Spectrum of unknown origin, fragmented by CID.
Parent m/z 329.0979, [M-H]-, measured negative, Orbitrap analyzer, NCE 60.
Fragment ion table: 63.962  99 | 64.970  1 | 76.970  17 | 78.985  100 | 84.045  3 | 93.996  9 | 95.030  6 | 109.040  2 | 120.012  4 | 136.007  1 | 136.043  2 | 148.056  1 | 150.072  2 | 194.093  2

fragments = 120.012 C3H6NO2S-; 95.030 C6H4F-; 93.996 CH4NO2S-; 78.985 CH3O2S-; 76.970 CHO2S-; 63.962 O2S-
formula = C14H19FN2O4S
groups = carboxylic acid; tertiary amine; sulfonamide; benzene ring; aryl fluoride
smiles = CS(=O)(=O)N1CCCN(C(C(=O)O)c2ccc(F)cc2)CC1
